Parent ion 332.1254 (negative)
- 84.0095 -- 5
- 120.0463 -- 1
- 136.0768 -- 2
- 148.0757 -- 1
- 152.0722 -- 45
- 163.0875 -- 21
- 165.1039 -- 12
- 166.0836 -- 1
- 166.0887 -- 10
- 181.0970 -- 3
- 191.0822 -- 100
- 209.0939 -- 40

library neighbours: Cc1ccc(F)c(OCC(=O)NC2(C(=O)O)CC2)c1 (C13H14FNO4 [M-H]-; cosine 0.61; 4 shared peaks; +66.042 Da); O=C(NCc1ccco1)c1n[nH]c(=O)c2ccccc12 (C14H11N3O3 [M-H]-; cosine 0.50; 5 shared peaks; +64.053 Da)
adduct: [M-H]-
neutral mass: 333.1325
candidate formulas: C12H15F4N7 (+0.5 ppm), C16H19N3O5 (+0.6 ppm), C8H24ClN7O3S (-6.9 ppm), C8H22Cl2FN9 (-9.8 ppm); 55 CHNOPSFCl formulas within 10 ppm
formula: C16H19N3O5
fragments: 209.0939 C10H13N2O3-, 191.0822 C10H11N2O2-, 152.0722 C8H10NO2-
groups: amide, imide, urea, furan
smiles: O=C(CN1C(=O)C2CCCCC2C1=O)NC(=O)NCc1ccco1
instrument: Bruker timsTOF Pro 2
collision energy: 40 eV
ccs: 179.5
